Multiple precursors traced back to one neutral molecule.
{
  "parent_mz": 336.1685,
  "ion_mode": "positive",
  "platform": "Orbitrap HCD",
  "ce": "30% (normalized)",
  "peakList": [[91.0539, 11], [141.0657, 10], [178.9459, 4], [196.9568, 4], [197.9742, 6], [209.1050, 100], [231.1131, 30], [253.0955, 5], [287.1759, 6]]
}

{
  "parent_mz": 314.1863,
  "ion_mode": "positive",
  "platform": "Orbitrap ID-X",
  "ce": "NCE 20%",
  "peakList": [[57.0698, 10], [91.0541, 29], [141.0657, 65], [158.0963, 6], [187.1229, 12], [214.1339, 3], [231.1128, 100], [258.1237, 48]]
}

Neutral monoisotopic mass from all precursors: 313.1793 from 336.1685 as [M+Na]+, 313.1790 from 314.1863 as [M+H]+.
{"formula": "C18H23N3O2", "fragments": "from the [M+H]+ precursor, 258.1237 C14H16N3O2+; 231.1128 C13H15N2O2+; 187.1229 C12H15N2+; 91.0541 C7H7+; 57.0698 C4H9+", "smiles": "CC(C)(C)OC(=O)N1CC2CC1C(C#N)N2Cc1ccccc1"}
